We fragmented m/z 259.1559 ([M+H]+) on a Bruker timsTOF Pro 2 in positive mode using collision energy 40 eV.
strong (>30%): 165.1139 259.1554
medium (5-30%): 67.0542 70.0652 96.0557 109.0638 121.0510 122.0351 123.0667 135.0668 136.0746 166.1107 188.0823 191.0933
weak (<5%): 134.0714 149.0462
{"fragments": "191.0933 C9H11N4O+; 188.0823 C10H10N3O+; 165.1139 C8H13N4+; 135.0668 C6H7N4+; 123.0667 C5H7N4+; 122.0351 C5H4N3O+; 96.0557 C4H6N3+; 67.0542 C5H7+", "formula": "C14H18N4O", "groups": "amide; aniline nitrogen; pyrrolidine; pyrimidine", "smiles": "O=C(Nc1cncnc1N1CCCC1)C1CC=CC1"}
